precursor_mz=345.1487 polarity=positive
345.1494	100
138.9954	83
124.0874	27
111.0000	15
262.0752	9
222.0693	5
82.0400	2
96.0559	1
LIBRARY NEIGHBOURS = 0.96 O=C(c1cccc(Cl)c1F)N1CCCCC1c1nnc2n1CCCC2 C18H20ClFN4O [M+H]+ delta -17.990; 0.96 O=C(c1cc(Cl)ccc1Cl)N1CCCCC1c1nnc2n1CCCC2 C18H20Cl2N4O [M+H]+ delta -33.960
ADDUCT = [M+H]+
NEUTRAL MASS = 344.1404
CANDIDATE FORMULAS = C12H25FN2O6S (-0.9 ppm), C11H20F4N6S (+2.3 ppm), C18H21ClN4O (+3.0 ppm), C11H26ClN4O4P (+9.9 ppm); 70 CHNOPSFCl formulas within 10 ppm
FORMULA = C18H21ClN4O
FRAGMENTS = 222.0693 C12H13ClNO+, 138.9954 C7H4ClO+, 124.0874 C6H10N3+, 111.0000 C6H4Cl+
SMILES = O=C(c1ccccc1Cl)N1CCCCC1c1nnc2n1CCCC2
NAME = 1-(2-chlorobenzoyl)-2-{5H,6H,7H,8H-[1,2,4]triazolo[4,3-a]pyridin-3-yl}piperidine
INSTRUMENT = Bruker timsTOF Pro 2
COLLISION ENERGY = stepped 20/40/60 eV
CCS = 178.3
